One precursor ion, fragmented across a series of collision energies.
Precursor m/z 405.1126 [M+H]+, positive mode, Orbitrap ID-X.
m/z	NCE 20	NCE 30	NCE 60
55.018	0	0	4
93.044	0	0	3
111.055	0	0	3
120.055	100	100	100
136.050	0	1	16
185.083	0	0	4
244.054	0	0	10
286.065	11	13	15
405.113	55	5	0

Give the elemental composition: C20H16N6O2S
Identify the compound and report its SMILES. Cc1sc(NC(=O)c2nccn3ccnc23)nc1-c1ccc2c(c1)CCC(=O)N2
